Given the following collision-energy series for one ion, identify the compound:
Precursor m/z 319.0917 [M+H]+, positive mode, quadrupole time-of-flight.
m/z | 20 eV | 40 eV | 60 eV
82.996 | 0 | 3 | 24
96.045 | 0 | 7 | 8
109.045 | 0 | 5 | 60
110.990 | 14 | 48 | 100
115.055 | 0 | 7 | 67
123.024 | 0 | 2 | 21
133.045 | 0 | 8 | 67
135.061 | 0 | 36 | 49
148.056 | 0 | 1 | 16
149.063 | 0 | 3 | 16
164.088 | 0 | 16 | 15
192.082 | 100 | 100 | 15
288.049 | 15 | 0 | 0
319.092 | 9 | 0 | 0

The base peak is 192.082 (C11H11FNO+) when the collision energy is low and 110.990 (C5H3OS+) when it is high.
formula: C16H15FN2O2S
smiles: CN1C(=O)CC(NC(=O)c2ccsc2)C1c1ccc(F)cc1
name: N-[2-(4-fluorophenyl)-1-methyl-5-oxopyrrolidin-3-yl]thiophene-3-carboxamide
